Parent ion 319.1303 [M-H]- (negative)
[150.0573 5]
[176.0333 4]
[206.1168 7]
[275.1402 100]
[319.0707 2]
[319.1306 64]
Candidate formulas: C16H20N2O5 (+1.1 ppm), C17H24N2S2 (-1.6 ppm), C9H17FN8O4 (+5.9 ppm), C12H21F5N2S (+9.4 ppm); 46 CHNOPSFCl formulas within 10 ppm. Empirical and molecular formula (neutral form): C16H20N2O5. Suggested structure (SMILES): O=C(O)CC1CCCCN1C(=O)c1coc2c1C(=O)NCCC2. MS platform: Bruker timsTOF Pro 2. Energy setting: stepped 20/40/60 eV. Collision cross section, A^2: 181.7.
